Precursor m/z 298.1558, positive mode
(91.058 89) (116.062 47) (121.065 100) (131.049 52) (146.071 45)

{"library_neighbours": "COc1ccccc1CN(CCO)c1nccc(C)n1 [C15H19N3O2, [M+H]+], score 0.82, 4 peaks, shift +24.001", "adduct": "[M+H]+", "neutral_mass": "297.1477", "formula": "C17H19N3O2", "smiles": "COc1cccc(CC(NC(=O)c2cnccn2)C2CC2)c1", "instrument": "Bruker timsTOF Pro 2", "collision_energy": "stepped 40/60 eV", "ccs": "242.4"}
